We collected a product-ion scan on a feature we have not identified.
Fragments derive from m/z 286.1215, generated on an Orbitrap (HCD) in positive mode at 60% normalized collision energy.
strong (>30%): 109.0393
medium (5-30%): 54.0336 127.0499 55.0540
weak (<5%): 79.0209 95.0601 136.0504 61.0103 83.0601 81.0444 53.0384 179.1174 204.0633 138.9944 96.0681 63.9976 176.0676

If [M+H]+ is correct, the neutral compound is 286.1215 - 1.0073 = 285.1142 Da.
Of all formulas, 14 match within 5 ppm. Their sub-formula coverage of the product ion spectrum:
C10H21F2N3S2 -1.0 ppm, 16%
C7H20ClN7OS +1.3 ppm, 20%
C13H12FN7 +1.4 ppm, 18%
C12H19N3O3S -1.7 ppm, 97%
C10H13F2N7O -2.6 ppm, 88%
With C12H19N3O3S, the peak at m/z 79.0209 becomes C2H7OS+; with C10H13F2N7O it stays unassigned.
The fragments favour C12H19N3O3S (-1.7 ppm; RDBE 5).
Breaking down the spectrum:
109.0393 C5H5N2O+, loss of C7H15NO2S
79.0209 C2H7OS+, loss of C10H13N3O2
55.0540 C4H7+, loss of C8H13N3O3S
54.0336 C3H4N+, loss of C9H16N2O3S
Best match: CCCN(C(=O)c1ccnn1C)C1CCS(=O)(=O)C1 [C12H19N3O3S]
